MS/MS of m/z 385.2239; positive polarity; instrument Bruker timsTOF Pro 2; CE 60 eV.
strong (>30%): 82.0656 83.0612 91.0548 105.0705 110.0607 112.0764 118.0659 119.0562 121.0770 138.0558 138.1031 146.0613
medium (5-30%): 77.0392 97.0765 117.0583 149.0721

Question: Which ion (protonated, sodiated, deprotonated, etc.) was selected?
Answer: [M+H]+
Question: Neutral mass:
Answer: 384.2161
Question: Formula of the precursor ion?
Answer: C21H29N4O3+
Question: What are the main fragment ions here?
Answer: 146.0613 C9H8NO+, 138.1031 C7H12N3+, 138.0558 C7H8NO2+, 121.0770 C7H9N2+, 118.0659 C8H8N+, 105.0705 C8H9+, 91.0548 C7H7+, 83.0612 C4H7N2+
Question: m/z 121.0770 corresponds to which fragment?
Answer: C7H9N2+
Question: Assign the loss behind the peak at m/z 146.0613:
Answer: C12H21N3O2
Question: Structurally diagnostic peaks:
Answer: 91.0548 = benzyl/tropylium
Question: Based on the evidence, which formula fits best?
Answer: C21H28N4O3
Question: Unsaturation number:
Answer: 10
Question: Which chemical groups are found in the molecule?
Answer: amide; lactam; benzene ring; imidazole
Question: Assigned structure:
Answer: CCOCc1ccccc1CNC(=O)C1CC(=O)N(CC)C1c1nccn1C
